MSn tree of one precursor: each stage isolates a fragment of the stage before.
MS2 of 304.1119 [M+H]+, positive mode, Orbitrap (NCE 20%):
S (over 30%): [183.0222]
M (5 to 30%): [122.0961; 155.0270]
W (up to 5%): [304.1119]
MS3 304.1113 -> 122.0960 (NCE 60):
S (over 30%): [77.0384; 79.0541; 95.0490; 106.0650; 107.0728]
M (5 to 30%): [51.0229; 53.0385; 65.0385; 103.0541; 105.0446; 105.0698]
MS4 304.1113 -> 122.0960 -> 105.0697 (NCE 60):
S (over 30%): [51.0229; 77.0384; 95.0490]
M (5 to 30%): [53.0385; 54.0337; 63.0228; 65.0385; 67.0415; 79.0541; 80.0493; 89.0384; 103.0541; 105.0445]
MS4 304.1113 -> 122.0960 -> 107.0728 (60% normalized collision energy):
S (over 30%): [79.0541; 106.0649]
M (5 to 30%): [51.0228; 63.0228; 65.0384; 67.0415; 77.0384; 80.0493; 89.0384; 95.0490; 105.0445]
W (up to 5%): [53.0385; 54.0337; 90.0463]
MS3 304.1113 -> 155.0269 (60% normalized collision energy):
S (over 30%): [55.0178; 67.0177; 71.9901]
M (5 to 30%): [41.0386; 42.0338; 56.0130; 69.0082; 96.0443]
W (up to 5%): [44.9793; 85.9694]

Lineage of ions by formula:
C15H18N3O2S+ -(C7H6N2O2S)-> C8H12N+ -(H3N)-> C8H9+
C15H18N3O2S+ -(C7H6N2O2S)-> C8H12N+ -(CH3)-> C7H9N+
C15H18N3O2S+ -(C9H11NO)-> C6H7N2OS+
1. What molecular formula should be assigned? C15H17N3O2S
2. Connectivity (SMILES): Cc1ccc(C)c(NC(=O)CSc2nc(=O)cc(C)[nH]2)c1
